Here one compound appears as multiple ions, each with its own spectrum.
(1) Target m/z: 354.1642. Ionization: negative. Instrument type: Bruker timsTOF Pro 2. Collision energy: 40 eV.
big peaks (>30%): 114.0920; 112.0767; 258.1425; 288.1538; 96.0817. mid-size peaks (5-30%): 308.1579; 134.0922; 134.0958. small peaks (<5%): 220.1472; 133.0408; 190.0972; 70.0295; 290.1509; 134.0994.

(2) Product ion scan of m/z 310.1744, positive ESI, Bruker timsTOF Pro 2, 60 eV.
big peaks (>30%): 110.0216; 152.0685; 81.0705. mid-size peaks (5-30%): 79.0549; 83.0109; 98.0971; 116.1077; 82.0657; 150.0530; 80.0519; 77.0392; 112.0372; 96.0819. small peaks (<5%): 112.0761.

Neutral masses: 309.1660 from 354.1642 as [M+HCOO]-; 309.1671 from 310.1744 as [M+H]+.
formula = C13H22F3N3O2
fragments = from the [M+H]+ precursor, 152.0685 C6H9F3N+; 110.0216 C3H3F3N+; 98.0971 C6H12N+; 83.0109 C2H2F3+; 81.0705 C6H9+
smiles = CC1CCN(C(=O)NC2CCN(CC(F)(F)F)C2)C1CO
